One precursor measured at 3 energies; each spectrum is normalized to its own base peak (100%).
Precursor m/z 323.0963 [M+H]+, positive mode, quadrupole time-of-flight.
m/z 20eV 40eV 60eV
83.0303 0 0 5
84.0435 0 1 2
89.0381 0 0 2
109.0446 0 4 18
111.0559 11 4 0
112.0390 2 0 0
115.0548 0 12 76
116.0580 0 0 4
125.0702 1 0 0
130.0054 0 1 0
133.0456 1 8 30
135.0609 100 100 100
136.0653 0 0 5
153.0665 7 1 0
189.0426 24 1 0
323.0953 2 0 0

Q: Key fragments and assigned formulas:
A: 189.0426 C7H10ClN2O2+, 135.0609 C9H8F+, 133.0456 C9H6F+, 115.0548 C9H7+, 109.0446 C7H6F+
Q: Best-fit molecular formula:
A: C16H16ClFN2O2
Q: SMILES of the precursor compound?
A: Cc1noc(Cl)c1CCC(=O)NC1CCc2cc(F)ccc21
